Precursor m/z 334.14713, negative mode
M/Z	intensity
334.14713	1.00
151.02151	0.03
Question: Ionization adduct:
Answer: [M-H]-
Question: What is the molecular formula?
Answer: C18H25NO3S
Question: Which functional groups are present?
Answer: lactam; ketone; thiophene
Question: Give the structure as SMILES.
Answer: CCCCC(CC)CN1C(=O)C(O)=C(C(C)=O)C1c1cccs1
Question: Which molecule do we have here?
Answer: 4-acetyl-1-(2-ethylhexyl)-3-hydroxy-5-(2-thienyl)-1,5-dihydro-2H-pyrrol-2-one
Question: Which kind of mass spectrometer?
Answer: Orbitrap ID-X
Question: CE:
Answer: 20% (normalized)
